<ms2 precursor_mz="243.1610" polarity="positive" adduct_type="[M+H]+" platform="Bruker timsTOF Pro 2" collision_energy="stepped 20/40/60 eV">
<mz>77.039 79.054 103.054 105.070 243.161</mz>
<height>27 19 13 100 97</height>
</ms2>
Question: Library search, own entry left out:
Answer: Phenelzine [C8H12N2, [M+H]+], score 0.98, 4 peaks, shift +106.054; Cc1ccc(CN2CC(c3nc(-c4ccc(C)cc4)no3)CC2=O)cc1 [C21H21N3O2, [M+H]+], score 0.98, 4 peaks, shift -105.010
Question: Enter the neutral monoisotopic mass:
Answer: 242.1531
Question: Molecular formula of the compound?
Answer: C14H18N4
Question: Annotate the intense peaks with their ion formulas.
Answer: 105.070 C8H9+; 103.054 C8H7+; 79.054 C6H7+; 77.039 C6H5+
Question: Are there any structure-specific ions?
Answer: 77.039 = phenyl
Question: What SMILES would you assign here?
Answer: Cc1cccc(CNc2nnc3n2CCCC3)c1
